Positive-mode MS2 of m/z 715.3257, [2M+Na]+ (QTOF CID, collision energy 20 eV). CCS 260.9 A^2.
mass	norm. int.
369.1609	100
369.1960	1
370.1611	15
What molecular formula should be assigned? C19H23FN2O3
